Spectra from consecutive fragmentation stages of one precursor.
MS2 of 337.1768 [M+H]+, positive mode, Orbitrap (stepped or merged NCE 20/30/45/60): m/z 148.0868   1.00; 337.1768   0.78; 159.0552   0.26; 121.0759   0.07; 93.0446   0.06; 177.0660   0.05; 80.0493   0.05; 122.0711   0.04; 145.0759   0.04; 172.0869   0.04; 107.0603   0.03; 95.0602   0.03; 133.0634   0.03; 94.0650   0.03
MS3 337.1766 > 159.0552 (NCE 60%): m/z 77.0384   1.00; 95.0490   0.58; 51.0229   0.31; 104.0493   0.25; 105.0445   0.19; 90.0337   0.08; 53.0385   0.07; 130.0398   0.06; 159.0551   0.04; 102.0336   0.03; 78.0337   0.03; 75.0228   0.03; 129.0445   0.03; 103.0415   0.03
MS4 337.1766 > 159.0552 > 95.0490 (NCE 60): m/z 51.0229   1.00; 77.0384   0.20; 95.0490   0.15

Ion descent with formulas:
C18H21N6O+ -(C9H14N4)-> C9H7N2O+
Molecular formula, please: C18H20N6O. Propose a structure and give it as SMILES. Cc1ccc(N2CC(N(C)C(=O)c3nn(C)c4ccccc34)C2)nn1.
